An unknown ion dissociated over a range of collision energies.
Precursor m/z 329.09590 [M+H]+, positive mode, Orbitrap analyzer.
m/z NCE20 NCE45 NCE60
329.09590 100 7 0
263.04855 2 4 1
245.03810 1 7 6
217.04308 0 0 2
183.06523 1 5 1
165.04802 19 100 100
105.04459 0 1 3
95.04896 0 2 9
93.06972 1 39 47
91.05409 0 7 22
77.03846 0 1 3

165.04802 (C8H9N2S+) becomes the base peak at high energy, while 329.09590 (C17H17N2O3S+) holds that role at low energy.
- Assign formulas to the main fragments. 165.04802 C8H9N2S+; 93.06972 C7H9+; 91.05409 C7H7+
- Which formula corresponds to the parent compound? C17H16N2O3S
- Proper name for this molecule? N-(6-methyl-1,3-benzothiazol-2-yl)-2-oxohexahydro-2H-3,5-methanocyclopenta[b]furan-7-carboxamide
- Please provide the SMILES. Cc1ccc2nc(NC(=O)C3C4CC5OC(=O)C3C5C4)sc2c1
